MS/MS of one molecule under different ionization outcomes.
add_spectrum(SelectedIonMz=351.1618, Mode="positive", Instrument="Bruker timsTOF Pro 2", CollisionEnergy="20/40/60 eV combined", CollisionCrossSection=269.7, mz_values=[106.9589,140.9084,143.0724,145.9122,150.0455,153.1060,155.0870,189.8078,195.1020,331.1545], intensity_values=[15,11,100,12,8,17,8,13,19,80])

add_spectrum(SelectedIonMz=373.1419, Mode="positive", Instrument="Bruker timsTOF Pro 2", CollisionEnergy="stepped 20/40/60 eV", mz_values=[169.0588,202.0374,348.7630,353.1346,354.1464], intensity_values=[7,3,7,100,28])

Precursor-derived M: 350.1545 from 351.1618 as [M+H]+, 350.1527 from 373.1419 as [M+Na]+.
formula	C20H19FN4O
fragments	from the [M+H]+ precursor, 331.1545 C20H19N4O+, 153.1060 C10H14F+
name	2-[3-fluoro-3-(2-methylphenyl)pyrrolidine-1-carbonyl]-4-(1H-pyrazol-1-yl)pyridine
smiles	Cc1ccccc1C1(F)CCN(C(=O)c2cc(-n3cccn3)ccn2)C1
